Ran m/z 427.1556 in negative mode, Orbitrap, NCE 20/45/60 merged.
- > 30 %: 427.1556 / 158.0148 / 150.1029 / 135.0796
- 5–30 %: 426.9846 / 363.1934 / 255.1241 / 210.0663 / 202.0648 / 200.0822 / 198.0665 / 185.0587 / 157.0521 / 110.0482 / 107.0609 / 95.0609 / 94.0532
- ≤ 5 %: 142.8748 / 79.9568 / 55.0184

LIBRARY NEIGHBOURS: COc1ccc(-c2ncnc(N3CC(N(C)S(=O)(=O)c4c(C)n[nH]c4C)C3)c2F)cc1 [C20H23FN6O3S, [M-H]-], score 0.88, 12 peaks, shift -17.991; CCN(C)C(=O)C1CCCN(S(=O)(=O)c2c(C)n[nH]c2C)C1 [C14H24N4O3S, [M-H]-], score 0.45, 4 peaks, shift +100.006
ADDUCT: [M-H]-
FORMULA: C20H24N6O3S
SMILES: COc1ccccc1-c1ccc(N2CC(N(C)S(=O)(=O)c3c(C)n[nH]c3C)C2)nn1
